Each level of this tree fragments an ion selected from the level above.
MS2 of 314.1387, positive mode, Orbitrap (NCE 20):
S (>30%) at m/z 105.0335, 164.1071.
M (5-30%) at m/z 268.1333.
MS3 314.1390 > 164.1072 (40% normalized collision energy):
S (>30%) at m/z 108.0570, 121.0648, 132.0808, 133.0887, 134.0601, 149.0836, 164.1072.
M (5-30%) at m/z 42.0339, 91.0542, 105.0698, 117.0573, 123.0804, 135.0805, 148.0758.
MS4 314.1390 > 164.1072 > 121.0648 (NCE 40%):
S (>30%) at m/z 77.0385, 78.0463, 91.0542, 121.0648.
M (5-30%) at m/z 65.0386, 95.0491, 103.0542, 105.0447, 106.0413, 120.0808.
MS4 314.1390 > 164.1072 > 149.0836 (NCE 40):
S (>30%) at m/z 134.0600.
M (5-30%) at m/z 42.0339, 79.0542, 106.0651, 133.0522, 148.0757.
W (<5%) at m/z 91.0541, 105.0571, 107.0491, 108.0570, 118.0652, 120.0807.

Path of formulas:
C18H20NO4+ -(C8H6O3)-> C10H14NO+ -(C2H5N)-> C8H9O+
C18H20NO4+ -(C8H6O3)-> C10H14NO+ -(CH3)-> C9H11NO+
1. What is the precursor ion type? [M+H]+
2. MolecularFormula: C18H19NO4
3. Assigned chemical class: Amino acids, peptides, and analogues
4. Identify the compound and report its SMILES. COc1ccccc1CC(C(=O)O)N(C)C(=O)c1ccccc1
